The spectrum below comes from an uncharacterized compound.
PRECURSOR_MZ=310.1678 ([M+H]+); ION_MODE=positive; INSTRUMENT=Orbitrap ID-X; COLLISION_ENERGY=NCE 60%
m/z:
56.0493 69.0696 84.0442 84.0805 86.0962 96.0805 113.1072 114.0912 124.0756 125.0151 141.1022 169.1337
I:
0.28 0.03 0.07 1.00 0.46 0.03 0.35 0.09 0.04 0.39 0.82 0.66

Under [M+H]+, neutral M equals 310.1678 - 1.0073 = 309.1605 Da.
The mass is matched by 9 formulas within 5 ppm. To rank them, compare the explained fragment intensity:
C15H24N3O2P -0.3 ppm, 100%
C16H24ClN3O -0.9 ppm, 100%
C14H20FN5O2 +1.4 ppm, 91%
Fragments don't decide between C16H24ClN3O and C15H24N3O2P here. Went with C16H24ClN3O (-0.9 ppm, RDBE 6).
Given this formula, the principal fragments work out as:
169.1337 C9H17N2O+, loss of C7H8ClN
141.1022 C7H13N2O+, loss of C9H12ClN
125.0151 C7H6Cl+, loss of C9H19N3O; chlorobenzyl
113.1072 C6H13N2+, loss of C10H12ClNO
86.0962 C5H12N+, loss of C11H13ClN2O
84.0805 C5H10N+, loss of C11H15ClN2O; tetrahydropyridinium (piperidine type)
56.0493 C3H6N+, loss of C13H19ClN2O
Fragment-to-structure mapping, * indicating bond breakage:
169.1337 *CCC(N)C(=O)N1CCCCC1
141.1022 *C(N)C(=O)N1CCCCC1
125.0151 *Cc1ccc(Cl)cc1
86.0962 *N1CCCCC1
So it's C1CCCCN1C(=O)C(N)CCNCc1ccc(Cl)cc1, which fits C16H24ClN3O.
